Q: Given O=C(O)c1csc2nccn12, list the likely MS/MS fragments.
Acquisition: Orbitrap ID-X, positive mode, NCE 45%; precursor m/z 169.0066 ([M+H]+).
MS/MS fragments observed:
intense	81.0444,125.0166 [C5H5N2S+],169.0067 [C6H5N2O2S+]
moderate	62.9896,83.9899,98.0056,101.0051,123.0010 [C5H3N2S+]
